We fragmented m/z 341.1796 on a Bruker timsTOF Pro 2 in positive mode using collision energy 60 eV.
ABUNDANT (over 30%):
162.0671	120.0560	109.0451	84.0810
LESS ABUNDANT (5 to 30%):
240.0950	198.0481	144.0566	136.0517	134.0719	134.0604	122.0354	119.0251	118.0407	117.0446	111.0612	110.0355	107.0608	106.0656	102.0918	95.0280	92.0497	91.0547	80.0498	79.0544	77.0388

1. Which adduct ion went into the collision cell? [M+H]+
2. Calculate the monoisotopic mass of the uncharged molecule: 340.1711
3. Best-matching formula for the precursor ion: C16H23F2N4O2+
4. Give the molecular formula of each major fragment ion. 198.0481 C8H6F2N3O+, 120.0560 C6H6N3+, 109.0451 C7H6F+, 106.0656 C7H8N+, 102.0918 C5H12NO+, 91.0547 C7H7+, 84.0810 C5H10N+, 77.0388 C6H5+
5. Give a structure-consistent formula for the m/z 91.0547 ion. C7H7+
6. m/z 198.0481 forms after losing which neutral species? C8H17NO
7. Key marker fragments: 84.0810 = tetrahydropyridinium (piperidine type)
8. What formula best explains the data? C16H22F2N4O2
9. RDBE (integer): 7
10. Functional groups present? amide; alcohol; aniline nitrogen; piperidine; pyrazole
11. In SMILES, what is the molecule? O=C(c1cnn2c1NC(C1CC1)CC2C(F)F)N1CCCC(O)C1
